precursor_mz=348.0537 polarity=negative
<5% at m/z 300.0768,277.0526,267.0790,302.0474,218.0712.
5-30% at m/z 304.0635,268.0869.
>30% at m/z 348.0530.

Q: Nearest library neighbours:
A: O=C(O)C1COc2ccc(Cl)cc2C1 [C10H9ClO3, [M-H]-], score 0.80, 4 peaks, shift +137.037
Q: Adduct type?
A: [M-H]-
Q: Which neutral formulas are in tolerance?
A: C15H10F3N5S (+0.2 ppm), C10H18Cl2FN3O5 (+0.6 ppm), C19H12ClN3O2 (-2.4 ppm), C10H14ClFN7O2P (-2.7 ppm), C12H11F4N5OS (-3.1 ppm); 51 CHNOPSFCl formulas within 5 ppm
Q: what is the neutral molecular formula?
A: C19H12ClN3O2
Q: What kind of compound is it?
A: Diazanaphthalenes / Naphthyridines
Q: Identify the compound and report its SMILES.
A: O=C(O)c1ccc2c(c1)nc(Nc1cccc(Cl)c1)c1ccncc12
Q: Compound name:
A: Silmitasertib
Q: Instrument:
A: Orbitrap ID-X
Q: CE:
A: NCE 20/45/60 merged
